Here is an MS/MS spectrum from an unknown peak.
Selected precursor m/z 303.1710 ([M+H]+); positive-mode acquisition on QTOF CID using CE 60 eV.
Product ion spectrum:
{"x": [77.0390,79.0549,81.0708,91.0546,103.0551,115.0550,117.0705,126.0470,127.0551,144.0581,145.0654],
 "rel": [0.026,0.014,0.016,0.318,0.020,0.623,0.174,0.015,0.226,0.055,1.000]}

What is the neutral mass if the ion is [M+H]+? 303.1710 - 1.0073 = 302.1637 Da.
21 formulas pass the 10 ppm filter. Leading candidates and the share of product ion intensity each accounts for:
C8H24FN6O3P +1.9 ppm, 81%
C17H22N2O3 +2.3 ppm, 100%
C11H23N6O2P +5.7 ppm, 26%
C15H19FN6 -6.0 ppm, 58%
C12H20F2N6O -9.7 ppm, 66%
Looks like C17H22N2O3 is the answer: fragments fit, +2.3 ppm, RDBE 8.
Fragment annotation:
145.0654 C10H9O+, loss of C7H14N2O2
127.0551 C10H7+, loss of C7H16N2O3
117.0705 C9H9+, loss of C8H14N2O3
115.0550 C9H7+, loss of C8H16N2O3
91.0546 C7H7+, loss of C10H16N2O3
Each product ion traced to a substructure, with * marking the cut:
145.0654 *Cc1oc2ccccc2c1C
Record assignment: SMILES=C(=O)(NCc1oc2ccccc2c1C)NC1CC(CCO)C1; formula=C17H22N2O3
